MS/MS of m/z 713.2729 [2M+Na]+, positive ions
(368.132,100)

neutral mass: 345.1413
formula: C14H18F3N5O2
rdbe: 7
instrument: Bruker timsTOF Pro 2
collision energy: 40 eV
ccs: 254.2
